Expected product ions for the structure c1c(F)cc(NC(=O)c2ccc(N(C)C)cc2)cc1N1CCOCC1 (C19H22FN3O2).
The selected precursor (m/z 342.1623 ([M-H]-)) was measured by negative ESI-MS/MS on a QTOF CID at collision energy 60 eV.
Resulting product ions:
Tall (above 30% of base peak): 326.1322 [C18H17FN3O2-]. Medium (5-30%): 104.0510 [C7H6N-], 152.0156, 177.0468 [C9H6FN2O-], 268.0896 [C15H11FN3O-], 280.0898 [C16H11FN3O-], 282.1056 [C16H13FN3O-], 296.1206 [C17H15FN3O-].
